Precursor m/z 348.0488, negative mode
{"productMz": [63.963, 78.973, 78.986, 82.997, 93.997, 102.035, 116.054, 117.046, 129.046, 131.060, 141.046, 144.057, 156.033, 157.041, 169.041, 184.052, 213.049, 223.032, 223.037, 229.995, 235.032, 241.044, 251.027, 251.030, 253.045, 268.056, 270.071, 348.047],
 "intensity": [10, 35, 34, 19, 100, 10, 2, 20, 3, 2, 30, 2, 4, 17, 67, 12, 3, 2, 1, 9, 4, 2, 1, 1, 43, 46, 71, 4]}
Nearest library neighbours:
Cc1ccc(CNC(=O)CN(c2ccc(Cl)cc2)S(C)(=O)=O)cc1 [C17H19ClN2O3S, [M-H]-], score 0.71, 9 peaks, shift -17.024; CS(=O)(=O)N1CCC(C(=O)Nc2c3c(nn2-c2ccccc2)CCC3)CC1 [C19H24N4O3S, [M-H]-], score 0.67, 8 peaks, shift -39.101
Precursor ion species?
[M-H]-
Predicted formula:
C15H15N3O3S2
What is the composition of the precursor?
C15H14N3O3S2-
Ring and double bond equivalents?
10
Translate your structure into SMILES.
CS(=O)(=O)N(CC(=O)NCc1cccs1)c1cccc(C#N)c1
Instrument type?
Bruker timsTOF Pro 2
Which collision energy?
stepped 20/40/60 eV
Collision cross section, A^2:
180.8
